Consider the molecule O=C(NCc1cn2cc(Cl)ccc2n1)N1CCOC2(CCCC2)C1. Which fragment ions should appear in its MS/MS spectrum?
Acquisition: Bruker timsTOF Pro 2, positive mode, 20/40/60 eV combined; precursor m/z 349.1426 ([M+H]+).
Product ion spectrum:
Large:
165.022 [C8H6ClN2+]	208.028 [C9H7ClN3O+]
Medium:
139.007	142.123 [C8H16NO+]	349.143 [C17H22ClN4O2+]
Small:
81.071 [C6H9+]	111.996
CCS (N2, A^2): 186.9
